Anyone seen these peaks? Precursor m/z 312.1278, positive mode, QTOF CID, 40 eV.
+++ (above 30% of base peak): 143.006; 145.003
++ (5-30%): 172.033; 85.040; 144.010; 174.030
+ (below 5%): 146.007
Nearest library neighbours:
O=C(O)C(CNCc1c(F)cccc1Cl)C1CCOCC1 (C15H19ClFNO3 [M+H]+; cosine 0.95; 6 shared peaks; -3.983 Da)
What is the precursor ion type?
[M+H]+
Neutral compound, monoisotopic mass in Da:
311.1201
Provide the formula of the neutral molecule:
C15H19ClFN3O
SMILES:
Cc1nnc(CN(Cc2cc(F)ccc2Cl)C(C)(C)C)o1
